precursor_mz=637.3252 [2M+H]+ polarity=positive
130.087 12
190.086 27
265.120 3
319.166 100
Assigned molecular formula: C17H22N2O4. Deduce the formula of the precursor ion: C34H45N4O8+. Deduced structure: CC(C)C(NC(=O)COCC1CC1)c1ccc2[nH]c(=O)oc2c1. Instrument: Bruker timsTOF Pro 2. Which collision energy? 20 eV. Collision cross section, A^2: 255.1.
